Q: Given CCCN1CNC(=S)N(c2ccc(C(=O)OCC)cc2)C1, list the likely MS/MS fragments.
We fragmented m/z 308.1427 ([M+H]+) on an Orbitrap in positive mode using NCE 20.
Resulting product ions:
308.1425;100% | 209.0745;73% | 72.0807;65% | 73.0106;16% | 115.0865;10% | 266.0960;9% | 194.0634;6% | 73.0396;5% | 179.0528;4% | 249.0694;3% | 91.0542;3%
